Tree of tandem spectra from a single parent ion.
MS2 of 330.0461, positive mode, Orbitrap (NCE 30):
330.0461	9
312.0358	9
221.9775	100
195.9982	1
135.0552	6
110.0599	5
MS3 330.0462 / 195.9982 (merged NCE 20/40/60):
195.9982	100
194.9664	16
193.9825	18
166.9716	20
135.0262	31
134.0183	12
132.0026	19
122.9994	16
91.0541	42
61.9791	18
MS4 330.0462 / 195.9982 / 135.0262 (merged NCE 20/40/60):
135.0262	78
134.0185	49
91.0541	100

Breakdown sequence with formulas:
C16H13ClN3OS+, minus C7H6N2O gives C9H7ClNS+, minus CClN gives C8H7S+
1. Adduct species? [M+H]+
2. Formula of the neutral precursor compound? C16H12ClN3OS
3. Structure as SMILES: O=C(NCc1ccccn1)c1sc(Cl)nc1-c1ccccc1
